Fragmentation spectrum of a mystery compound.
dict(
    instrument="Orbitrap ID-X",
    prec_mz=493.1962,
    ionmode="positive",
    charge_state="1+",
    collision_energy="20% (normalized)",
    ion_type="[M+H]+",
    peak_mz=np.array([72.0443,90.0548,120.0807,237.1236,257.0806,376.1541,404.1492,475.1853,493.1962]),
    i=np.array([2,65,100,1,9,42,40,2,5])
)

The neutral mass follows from [M+H]+ as 493.1962 - 1.0073 = 492.1889 Da.
166 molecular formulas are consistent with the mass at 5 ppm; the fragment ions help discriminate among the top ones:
C13H31ClFN10O5P 0.0 ppm, 100%
C22H29ClN6O5 +0.3 ppm, 100%
C21H29N6O6P +0.6 ppm, 100%
C20H31ClF2N6O2S +0.7 ppm, 100%
C27H28N2O7 -1.5 ppm, 100%
Coverage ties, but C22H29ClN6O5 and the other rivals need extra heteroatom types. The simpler C27H28N2O7 is right (-1.5 ppm; RDBE 15).
Interpretation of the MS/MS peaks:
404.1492 C24H22NO5+, loss of C3H7NO2
376.1541 C23H22NO4+, loss of C4H7NO3
257.0806 C15H13O4+, loss of C12H16N2O3
120.0807 C8H10N+, loss of C19H19NO7; phenylalanine immonium
90.0548 C3H8NO2+, loss of C24H21NO5
Suggested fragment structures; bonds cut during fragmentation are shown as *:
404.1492 *C(=O)C(Cc1ccccc1)NC(=O)COc1cc(C)cc2oc(=O)c3c(c12)CCC3
376.1541 *C(Cc1ccccc1)NC(=O)COc1cc(C)cc2oc(=O)c3c(c12)CCC3
257.0806 *C(=O)COc1cc(C)cc2oc(=O)c3c(c12)CCC3
120.0807 *NC(*)Cc1ccccc1
Our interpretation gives EiM07-17368 (C27H28N2O7): Cc1cc(OCC(=O)NC(Cc2ccccc2)C(=O)NCCC(=O)O)c2c3c(c(=O)oc2c1)CCC3
